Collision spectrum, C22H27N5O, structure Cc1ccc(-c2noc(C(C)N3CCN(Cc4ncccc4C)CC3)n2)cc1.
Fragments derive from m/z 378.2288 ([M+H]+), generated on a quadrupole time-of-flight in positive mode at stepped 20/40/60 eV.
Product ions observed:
- major (over 30%): 112.0999 [C6H12N2+], 218.1661 [C13H20N3+], 378.2297 [C22H28N5O+]
- moderate (5 to 30%): 97.0762 [C5H9N2+], 106.0654 [C7H8N+], 111.0921 [C6H11N2+], 120.0810 [C8H10N+], 132.0809 [C9H10N+], 147.0922 [C9H11N2+], 149.1080 [C9H13N2+], 175.1237 [C11H15N2+]
- minor (up to 5%): 125.1075 [C7H13N2+], 135.0926 [C8H11N2+], 161.1077 [C10H13N2+], 189.1266
Collision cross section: 201.6
